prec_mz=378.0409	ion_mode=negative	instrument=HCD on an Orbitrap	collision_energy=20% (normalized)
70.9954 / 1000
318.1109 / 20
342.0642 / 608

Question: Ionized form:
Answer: [M+Cl]-
Question: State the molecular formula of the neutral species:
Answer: C13H12F3N5OS
Question: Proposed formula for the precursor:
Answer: C13H12ClF3N5OS-
Question: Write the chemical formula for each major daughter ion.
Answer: 342.0642 C13H11F3N5OS-
Question: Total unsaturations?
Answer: 9
Question: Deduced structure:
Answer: Cc1nnsc1C(=O)NC1CN(c2cc(C(F)(F)F)ccn2)C1
